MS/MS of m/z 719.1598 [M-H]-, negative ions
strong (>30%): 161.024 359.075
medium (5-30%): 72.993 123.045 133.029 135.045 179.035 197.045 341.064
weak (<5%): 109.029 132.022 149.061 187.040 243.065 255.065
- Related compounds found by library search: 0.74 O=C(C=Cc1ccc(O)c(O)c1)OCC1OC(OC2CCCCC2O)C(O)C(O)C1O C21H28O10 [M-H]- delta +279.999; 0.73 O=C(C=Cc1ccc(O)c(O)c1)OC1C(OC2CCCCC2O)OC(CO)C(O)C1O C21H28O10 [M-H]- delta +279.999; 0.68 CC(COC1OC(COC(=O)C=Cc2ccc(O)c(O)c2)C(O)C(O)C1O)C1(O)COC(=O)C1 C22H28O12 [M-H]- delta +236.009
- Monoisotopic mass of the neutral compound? 720.1690
- Formula: C36H32O16
- Pathway/superclass/class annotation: Shikimates and Phenylpropanoids > Lignans
- Top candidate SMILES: O=C(O)C(Cc1ccc(O)c(O)c1)OC(=O)C1C(C(=O)OC(Cc2ccc(O)c(O)c2)C(=O)O)C(c2ccc(O)c(O)c2)C1c1ccc(O)c(O)c1
- Name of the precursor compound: Sagerinic acid
- Anyone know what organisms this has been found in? Salvia officinalis
- Instrument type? Orbitrap ID-X
- Collision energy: NCE 20/30/60 merged
